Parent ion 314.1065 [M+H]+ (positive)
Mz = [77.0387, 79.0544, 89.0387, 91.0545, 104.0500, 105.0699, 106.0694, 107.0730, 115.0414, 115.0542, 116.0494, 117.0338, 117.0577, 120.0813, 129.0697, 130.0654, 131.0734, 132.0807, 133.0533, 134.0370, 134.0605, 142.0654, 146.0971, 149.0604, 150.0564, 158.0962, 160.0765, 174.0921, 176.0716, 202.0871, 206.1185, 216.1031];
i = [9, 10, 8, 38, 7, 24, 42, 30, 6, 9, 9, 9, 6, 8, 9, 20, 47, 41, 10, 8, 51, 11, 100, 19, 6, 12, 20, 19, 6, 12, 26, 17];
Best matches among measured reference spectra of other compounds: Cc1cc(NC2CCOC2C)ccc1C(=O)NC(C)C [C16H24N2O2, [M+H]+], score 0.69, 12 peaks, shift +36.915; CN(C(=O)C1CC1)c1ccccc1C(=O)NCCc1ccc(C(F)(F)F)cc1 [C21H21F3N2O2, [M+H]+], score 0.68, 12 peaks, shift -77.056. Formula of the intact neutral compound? C14H19NO5S. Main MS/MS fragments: 146.0971 C10H12N+; 134.0605 C8H8NO+; 91.0545 C7H7+. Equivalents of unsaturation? 6. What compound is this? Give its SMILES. O=C(OC)c1ccc(NC(=O)C(C)(C)S(C)(=O)=O)cc1C. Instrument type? Bruker timsTOF Pro 2. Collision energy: 60 eV. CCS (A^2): 175.7.
